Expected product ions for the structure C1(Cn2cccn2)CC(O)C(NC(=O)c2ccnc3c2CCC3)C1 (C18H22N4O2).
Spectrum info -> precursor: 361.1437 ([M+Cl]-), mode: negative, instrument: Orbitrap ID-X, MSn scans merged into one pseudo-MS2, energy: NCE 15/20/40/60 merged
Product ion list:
41.9984 = 26 "CNO-"
67.0300 = 70 "C3H3N2-"
118.0662 = 10 "C8H8N-"
161.0721 = 22 "C9H9N2O-"
227.1044 = 12
307.1562 = 7 "C18H19N4O-"
325.1665 = 100 "C18H21N4O2-"
361.1429 = 97
